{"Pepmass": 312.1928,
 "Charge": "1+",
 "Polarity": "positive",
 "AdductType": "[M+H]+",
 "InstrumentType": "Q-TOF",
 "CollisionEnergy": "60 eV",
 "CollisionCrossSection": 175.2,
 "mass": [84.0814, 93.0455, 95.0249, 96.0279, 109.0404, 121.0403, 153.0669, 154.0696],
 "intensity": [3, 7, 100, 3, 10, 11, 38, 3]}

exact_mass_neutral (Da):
311.1845
Give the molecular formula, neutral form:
C15H25N3O4
Calc. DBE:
5
Propose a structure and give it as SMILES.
COCCn1ccc(C(=O)N2CC(COC)OC(C)(C)C2)n1
Any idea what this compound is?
4-[1-(2-methoxyethyl)-1H-pyrazole-3-carbonyl]-6-(methoxymethyl)-2,2-dimethylmorpholine
